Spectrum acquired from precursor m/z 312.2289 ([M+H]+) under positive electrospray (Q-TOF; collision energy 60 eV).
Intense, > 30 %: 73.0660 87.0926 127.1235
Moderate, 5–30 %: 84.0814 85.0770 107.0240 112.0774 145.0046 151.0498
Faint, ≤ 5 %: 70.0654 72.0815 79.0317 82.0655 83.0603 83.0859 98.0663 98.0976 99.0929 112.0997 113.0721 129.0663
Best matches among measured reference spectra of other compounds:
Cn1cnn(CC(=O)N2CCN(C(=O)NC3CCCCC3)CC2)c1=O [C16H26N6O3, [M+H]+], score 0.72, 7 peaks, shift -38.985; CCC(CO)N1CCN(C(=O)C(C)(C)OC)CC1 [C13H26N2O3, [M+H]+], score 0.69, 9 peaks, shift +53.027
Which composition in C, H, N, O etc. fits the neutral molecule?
C16H29N3O3
What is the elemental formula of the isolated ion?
C16H30N3O3+
Q: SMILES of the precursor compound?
COC(C)(C)C(=O)N1CCN(C(=O)NC2CCCCC2)CC1
Title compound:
N-cyclohexyl-4-(2-methoxy-2-methylpropanoyl)piperazine-1-carboxamide
